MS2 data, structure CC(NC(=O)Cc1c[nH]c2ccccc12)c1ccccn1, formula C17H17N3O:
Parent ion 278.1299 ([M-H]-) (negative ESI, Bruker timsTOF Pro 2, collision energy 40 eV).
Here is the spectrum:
mz: [116.050,128.051,130.067,173.070,278.129]
y: [14.2,96.2,100.0,3.1,3.2]
annotation: ["C8H6N-","C9H6N-","C9H8N-","C10H9N2O-","C17H16N3O-"]
CCS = 165.4
